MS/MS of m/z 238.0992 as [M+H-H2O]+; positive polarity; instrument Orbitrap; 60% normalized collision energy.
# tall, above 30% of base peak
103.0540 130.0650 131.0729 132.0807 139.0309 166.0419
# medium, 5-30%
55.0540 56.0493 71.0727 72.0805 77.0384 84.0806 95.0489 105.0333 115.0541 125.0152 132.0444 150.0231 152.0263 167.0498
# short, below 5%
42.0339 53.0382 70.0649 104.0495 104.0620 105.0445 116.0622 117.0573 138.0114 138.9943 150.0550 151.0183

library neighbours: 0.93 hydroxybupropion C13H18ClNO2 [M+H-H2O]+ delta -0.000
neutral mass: 255.1026
candidate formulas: C13H18ClNO2 (-0.5 ppm), C8H19Cl2N5 (+2.9 ppm), C7H13N9S (+4.0 ppm), C10H19ClFNO3 (-4.9 ppm); 10 CHNOPSFCl formulas within 5 ppm
formula: C13H18ClNO2
fragments: 166.0419 C9H9ClN+, 139.0309 C8H8Cl+, 132.0807 C9H10N+, 131.0729 C9H9N+, 130.0650 C9H8N+, 115.0541 C9H7+, 103.0540 C8H7+, 55.0540 C4H7+
class: Organoheterocyclic compounds / Oxazinanes
name: Radafaxine
smiles: C1(C)(C)COC(O)(c2cccc(Cl)c2)C(C)N1
